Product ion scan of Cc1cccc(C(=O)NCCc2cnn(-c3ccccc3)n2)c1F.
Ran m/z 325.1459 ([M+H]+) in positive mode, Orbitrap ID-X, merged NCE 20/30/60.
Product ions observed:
BIG PEAKS (30-100%):
137.040 [C8H6FO+]
MID-SIZE PEAKS (5-30%):
109.045 [C7H6F+], 172.087 [C10H10N3+], 325.146 [C18H18FN4O+]
SMALL PEAKS (0-5%):
83.029
